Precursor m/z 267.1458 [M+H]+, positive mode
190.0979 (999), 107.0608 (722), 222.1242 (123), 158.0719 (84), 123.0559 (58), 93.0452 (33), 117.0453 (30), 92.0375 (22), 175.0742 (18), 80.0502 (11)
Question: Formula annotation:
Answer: C12H18N4O3
Question: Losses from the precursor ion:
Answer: CH3NO (formamide (or NH3 + CO)) to 222.1242
Question: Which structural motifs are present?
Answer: amide; methoxy; pyrrolidine; pyrimidine
Question: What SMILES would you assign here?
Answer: COc1cc(C)nc(N2CC(OC)CC2C(N)=O)n1
Question: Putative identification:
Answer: (2S,4S)-4-methoxy-1-(4-methoxy-6-methylpyrimidin-2-yl)pyrrolidine-2-carboxamide
Question: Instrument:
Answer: Bruker timsTOF Pro 2
Question: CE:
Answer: 40 eV
